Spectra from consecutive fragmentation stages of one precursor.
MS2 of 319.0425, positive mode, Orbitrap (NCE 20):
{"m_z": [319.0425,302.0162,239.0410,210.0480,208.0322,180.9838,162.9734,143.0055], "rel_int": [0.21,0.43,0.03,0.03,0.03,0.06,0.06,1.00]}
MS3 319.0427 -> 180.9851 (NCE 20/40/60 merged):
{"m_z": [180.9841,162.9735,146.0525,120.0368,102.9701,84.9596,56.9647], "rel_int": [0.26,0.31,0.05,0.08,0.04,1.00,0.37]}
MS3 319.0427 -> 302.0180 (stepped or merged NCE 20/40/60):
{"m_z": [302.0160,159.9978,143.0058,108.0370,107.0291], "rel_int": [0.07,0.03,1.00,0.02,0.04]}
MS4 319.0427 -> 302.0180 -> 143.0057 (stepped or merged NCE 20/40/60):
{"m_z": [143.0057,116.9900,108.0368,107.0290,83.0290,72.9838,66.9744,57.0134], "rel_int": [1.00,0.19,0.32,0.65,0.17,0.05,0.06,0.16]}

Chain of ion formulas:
C11H13ClFN4O2S+ -(H3N)-> C11H10ClFN3O2S+ -(C4H5N3O2S)-> C7H5ClF+
{"adduct": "[M+H]+", "formula": "C11H12ClFN4O2S", "smiles": "NS(=O)(=O)CCc1cn(Cc2ccc(F)c(Cl)c2)nn1", "name": "2-{1-[(3-chloro-4-fluorophenyl)methyl]-1H-1,2,3-triazol-4-yl}ethane-1-sulfonamide"}
